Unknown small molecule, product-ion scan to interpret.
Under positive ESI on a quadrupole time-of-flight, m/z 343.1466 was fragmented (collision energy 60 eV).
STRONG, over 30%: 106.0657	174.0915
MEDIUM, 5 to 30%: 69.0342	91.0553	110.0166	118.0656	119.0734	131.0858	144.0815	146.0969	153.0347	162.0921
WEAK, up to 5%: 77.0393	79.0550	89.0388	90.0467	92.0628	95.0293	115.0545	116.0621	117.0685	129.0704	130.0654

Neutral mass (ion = [M+H]+): 343.1466 - 1.0073 = 342.1393 Da.
Tolerance 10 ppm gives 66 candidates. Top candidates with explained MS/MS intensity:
C16H20F2N2O4 +0.6 ppm, 100%
C12H19FN8OS +1.9 ppm, 100%
C19H22N2O2S -2.6 ppm, 100%
C19H19FN2O3 +4.0 ppm, 100%
Both C19H19FN2O3 and C16H20F2N2O4 account for the product ions equally. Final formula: C19H19FN2O3 (+4.0 ppm, RDBE 11).
Explained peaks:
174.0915 C11H12NO+, loss of C8H8FNO2
153.0347 C8H6FO2+, loss of C11H14N2O
146.0969 C10H12N+, loss of C9H8FNO3
131.0858 C10H11+, loss of C9H9FN2O3
119.0734 C8H9N+, loss of C11H11FNO3
118.0656 C8H8N+, loss of C11H12FNO3
69.0342 C4H5O+, loss of C15H15FN2O2
Annotation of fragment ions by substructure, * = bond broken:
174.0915 *Cc1ccc(N2CCCC2=O)cc1
153.0347 *C(=O)c1ccc(OC)cc1F
69.0342 *CCCC(*)=O
Compound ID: 2-fluoro-4-methoxy-N-{[4-(2-oxopyrrolidin-1-yl)phenyl]methyl}benzamide; molecular formula C19H19FN2O3; SMILES COc1ccc(C(=O)NCc2ccc(N3CCCC3=O)cc2)c(F)c1
